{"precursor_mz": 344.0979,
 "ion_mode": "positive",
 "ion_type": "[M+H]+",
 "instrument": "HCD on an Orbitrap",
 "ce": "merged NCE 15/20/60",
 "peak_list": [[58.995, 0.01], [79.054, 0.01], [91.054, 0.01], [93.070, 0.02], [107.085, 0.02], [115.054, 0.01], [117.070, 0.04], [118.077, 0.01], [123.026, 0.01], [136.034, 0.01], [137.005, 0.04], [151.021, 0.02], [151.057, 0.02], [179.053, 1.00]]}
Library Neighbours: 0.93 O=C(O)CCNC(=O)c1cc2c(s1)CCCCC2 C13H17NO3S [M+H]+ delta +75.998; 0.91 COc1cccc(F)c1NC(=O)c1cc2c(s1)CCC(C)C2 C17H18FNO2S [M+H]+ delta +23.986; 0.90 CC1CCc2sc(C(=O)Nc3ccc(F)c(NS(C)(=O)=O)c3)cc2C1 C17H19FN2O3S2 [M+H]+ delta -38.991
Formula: C15H21NO4S2
Fragments: 179.053 C10H11OS+, 137.005 C7H5OS+
Smiles: O1CCCC1CS(=O)(=O)NC(=O)c1cc2c(s1)CCC(C)C2
